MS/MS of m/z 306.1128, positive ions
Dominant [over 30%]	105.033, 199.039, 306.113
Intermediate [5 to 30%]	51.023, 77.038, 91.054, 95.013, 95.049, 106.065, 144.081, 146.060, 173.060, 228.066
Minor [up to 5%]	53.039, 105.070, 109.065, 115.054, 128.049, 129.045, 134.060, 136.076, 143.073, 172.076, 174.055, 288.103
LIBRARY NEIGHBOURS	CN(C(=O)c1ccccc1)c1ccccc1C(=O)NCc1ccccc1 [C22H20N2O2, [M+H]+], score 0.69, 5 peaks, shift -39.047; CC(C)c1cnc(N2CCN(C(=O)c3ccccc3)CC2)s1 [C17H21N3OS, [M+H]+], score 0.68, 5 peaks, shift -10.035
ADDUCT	[M+H]+
CANDIDATE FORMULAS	C19H15NO3 (+1.1 ppm), C6H18Cl2FN9 (+2.9 ppm), C7H15F4N7S (+3.1 ppm), C9H16FN7O2S (-4.9 ppm); 22 CHNOPSFCl formulas within 5 ppm
FORMULA	C19H15NO3
SMILES	Cc1cccc(NC(=O)c2ccc(C(=O)c3ccccc3)o2)c1
INSTRUMENT	Orbitrap ID-X, MSn scans merged into one pseudo-MS2
COLLISION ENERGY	NCE 20/40/45/60 merged
